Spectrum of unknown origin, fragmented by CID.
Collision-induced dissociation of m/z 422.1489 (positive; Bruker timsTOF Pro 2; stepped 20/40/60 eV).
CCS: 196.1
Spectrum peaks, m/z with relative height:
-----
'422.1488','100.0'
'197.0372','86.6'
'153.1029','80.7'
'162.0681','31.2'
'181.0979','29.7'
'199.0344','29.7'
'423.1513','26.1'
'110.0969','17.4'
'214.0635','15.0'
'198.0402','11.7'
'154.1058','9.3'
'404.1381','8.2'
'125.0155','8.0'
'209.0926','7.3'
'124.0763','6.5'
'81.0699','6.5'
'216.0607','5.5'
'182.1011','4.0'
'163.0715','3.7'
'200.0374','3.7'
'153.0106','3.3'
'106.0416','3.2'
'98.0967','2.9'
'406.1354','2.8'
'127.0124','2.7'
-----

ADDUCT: [M+H]+
NEUTRAL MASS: 421.1404
PRECURSOR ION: C20H25ClN3O5+
FRAGMENTS: 197.0372 C10H10ClO2+, 181.0979 C9H13N2O2+, 153.1029 C8H13N2O+
DIAGNOSTIC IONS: 125.0155 = chlorobenzyl
FORMULA: C20H24ClN3O5
RDBE: 10
GROUPS: amide; imide; urea; benzene ring; aryl chloride
NAME: N-[2-(8-chloro-2,3-dihydro-1,4-benzodioxin-6-yl)ethyl]-2-{2,4-dioxo-1,3-diazaspiro[4.5]decan-3-yl}acetamide
SMILES: O=C(CN1C(=O)NC2(CCCCC2)C1=O)NCCc1cc(Cl)c2c(c1)OCCO2
